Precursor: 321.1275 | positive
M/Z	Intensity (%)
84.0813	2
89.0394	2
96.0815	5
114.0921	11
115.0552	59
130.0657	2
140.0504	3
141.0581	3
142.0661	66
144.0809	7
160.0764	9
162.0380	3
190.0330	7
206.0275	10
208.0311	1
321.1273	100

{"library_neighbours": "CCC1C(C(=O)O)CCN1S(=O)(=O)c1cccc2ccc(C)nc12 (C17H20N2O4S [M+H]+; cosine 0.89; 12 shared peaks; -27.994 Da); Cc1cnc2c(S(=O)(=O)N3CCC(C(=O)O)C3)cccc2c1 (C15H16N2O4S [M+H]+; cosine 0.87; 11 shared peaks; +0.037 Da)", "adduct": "[M+H]+", "neutral_mass": "320.1195", "candidate_formulas": "C16H18ClFN4 (-0.6 ppm), C16H20N2O3S (+2.4 ppm), C21H17FO2 (-3.2 ppm); 56 CHNOPSFCl formulas within 10 ppm", "formula": "C16H20N2O3S", "fragments": "206.0275 C10H8NO2S+, 142.0661 C10H8N+, 114.0921 C6H12NO+", "smiles": "Cc1cnc2c(S(=O)(=O)N3CC(C)C(CO)C3)cccc2c1", "name": "[(3S,4S)-4-methyl-1-[(3-methylquinolin-8-yl)sulfonyl]pyrrolidin-3-yl]methanol", "instrument": "Bruker timsTOF Pro 2", "collision_energy": "20/40/60 eV combined", "ccs": "172.0"}
